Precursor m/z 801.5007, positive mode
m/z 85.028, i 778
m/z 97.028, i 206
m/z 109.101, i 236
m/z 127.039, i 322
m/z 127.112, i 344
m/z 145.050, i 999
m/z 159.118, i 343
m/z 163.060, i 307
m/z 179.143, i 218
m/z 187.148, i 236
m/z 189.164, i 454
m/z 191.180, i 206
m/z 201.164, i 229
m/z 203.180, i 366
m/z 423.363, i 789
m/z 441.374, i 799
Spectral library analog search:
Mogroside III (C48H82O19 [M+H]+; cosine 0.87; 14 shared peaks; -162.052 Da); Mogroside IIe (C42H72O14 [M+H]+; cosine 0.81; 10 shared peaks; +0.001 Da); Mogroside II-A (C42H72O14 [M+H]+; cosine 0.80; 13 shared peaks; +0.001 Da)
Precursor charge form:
[M+H]+
So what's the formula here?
C42H72O14
For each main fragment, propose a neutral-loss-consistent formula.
441.374 C30H49O2+, 423.363 C30H47O+, 203.180 C15H23+, 189.164 C14H21+, 159.118 C12H15+, 145.050 C6H9O4+, 127.112 C8H15O+, 85.028 C4H5O2+
The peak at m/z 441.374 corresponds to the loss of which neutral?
C12H24O12
What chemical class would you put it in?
Steroidal glycosides
Substructure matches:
alcohol; glycoside; steroid-type tetracycle
What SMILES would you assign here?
CC(CCC(O)C(C)(C)O)C1CCC2(C)C3CC=C4C(CCC(OC5OC(COC6OC(CO)C(O)C(O)C6O)C(O)C(O)C5O)C4(C)C)C3(C)C(O)CC12C
What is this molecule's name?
Mogroside II-A2
Instrument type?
Orbitrap ID-X
CE:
20% (normalized)
